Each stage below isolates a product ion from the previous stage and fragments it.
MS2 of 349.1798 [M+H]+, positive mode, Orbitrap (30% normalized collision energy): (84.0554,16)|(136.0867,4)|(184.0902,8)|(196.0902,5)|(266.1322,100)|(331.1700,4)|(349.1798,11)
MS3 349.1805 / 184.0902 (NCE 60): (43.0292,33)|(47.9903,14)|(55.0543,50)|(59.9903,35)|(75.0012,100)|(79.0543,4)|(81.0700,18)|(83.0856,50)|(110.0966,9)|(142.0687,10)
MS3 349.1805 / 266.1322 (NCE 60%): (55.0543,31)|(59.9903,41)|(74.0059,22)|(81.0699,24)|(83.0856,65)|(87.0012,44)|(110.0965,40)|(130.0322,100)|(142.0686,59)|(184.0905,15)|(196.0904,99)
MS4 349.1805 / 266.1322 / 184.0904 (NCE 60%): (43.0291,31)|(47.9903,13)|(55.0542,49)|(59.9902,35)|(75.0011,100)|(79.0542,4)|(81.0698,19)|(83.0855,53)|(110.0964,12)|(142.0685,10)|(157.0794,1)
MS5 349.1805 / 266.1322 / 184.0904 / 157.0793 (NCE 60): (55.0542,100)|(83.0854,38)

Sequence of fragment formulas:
C16H25N6OS+, minus C8H11N3O gives C8H14N3S+
C16H25N6OS+, minus C3H5N3 gives C13H20N3OS+, minus C5H6O gives C8H14N3S+, minus CHN gives C7H13N2S+
1. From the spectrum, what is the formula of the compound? C16H24N6OS
2. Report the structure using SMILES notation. Cn1ncnc1C1(O)CCN(c2nc(C3CCCCC3)ns2)CC1
